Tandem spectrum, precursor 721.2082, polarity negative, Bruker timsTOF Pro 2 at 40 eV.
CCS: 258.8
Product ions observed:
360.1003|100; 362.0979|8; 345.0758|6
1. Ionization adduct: [2M-H]-
2. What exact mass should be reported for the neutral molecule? 361.1081
3. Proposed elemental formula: C19H20ClNO4
4. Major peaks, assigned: 360.1003 C19H19ClNO4-
